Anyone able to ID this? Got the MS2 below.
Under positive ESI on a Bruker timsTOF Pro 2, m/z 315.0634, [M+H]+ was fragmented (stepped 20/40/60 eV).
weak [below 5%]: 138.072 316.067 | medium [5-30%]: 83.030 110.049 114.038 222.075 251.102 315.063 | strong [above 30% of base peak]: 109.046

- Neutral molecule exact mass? 314.0559
- Proposed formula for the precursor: C13H16FN2O2S2+
- Assign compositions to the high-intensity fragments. 109.046 C7H6F+
- Identify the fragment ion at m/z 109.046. C7H6F+
- How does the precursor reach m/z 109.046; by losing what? C6H10N2O2S2
- Diagnostic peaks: 109.046 = fluorobenzyl
- Deduce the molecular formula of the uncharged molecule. C13H15FN2O2S2
- In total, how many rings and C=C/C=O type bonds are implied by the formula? 7
- Annotated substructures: sulfonamide, benzene ring, thiazole, aryl fluoride
- Give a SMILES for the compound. Cc1cnc(CCNS(=O)(=O)Cc2ccccc2F)s1
